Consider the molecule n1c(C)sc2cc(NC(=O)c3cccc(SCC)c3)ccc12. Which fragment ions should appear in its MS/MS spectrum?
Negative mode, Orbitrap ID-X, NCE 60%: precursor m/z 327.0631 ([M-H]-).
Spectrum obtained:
+++ over 30%: 108.0032 [C6H4S-]. ++ 5 to 30%: 123.9981 / 110.9903 / 297.0150 [C15H9N2OS2-] / 189.0119 [C9H5N2OS-]. + up to 5%: 298.0234 [C15H10N2OS2-] / 109.0112 [C6H5S-] / 41.9980 [CNO-] / 56.9800.
